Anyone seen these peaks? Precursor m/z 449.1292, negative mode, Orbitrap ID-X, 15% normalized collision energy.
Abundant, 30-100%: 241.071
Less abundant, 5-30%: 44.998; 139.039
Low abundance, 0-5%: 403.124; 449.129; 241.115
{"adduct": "[M+HCOO]-", "fragments": "403.124 C17H23O11-; 241.071 C11H13O6-; 139.039 C7H7O3-; 44.998 CHO2-", "formula": "C17H24O11", "class": "Prenol lipids / Terpene glycosides", "np_class": "Terpenoids / Monoterpenoids", "smiles": "O(C1OC(CO)C(O)C(O)C1O)C1OC=C(C(=O)OC)C2C(O)C=C(CO)C12", "name": "Feretoside", "reported_from": "Gardenia jasminoides, Mussaenda pubescens, Rothmannia macrophylla, among others"}
